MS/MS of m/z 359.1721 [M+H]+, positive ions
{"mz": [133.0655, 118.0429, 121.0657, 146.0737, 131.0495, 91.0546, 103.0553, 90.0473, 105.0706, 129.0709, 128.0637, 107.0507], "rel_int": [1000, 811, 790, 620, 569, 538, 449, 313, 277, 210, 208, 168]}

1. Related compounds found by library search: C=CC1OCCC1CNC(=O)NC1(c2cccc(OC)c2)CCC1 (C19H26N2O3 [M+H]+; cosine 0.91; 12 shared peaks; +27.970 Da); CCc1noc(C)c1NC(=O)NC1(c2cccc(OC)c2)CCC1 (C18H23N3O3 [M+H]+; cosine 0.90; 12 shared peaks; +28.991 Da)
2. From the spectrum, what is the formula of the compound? C18H22N4O4
3. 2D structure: COc1cccc(C2(NC(=O)c3cn(C4COCC4O)nn3)CCC2)c1
4. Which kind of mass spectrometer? Bruker timsTOF Pro 2
5. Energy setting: 60 eV
6. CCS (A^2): 190.5
